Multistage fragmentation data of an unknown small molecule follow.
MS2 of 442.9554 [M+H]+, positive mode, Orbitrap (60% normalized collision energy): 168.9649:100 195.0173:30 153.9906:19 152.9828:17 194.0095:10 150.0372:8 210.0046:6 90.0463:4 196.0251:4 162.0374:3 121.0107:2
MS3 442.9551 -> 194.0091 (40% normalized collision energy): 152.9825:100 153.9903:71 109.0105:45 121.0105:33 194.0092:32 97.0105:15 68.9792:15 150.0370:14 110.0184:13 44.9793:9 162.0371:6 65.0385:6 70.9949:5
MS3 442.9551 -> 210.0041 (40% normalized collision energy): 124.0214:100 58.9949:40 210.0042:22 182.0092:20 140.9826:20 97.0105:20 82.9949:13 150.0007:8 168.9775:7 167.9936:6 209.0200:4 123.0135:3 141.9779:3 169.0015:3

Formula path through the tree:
C16H16BrN2O2S3+ -(C7H8BrNO2S)-> C9H8NS2+
Q: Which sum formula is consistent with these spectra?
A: C16H15BrN2O2S3
Q: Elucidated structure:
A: Cc1nc(-c2cc(S(=O)(=O)NCc3ccc(Br)cc3)c(C)s2)cs1
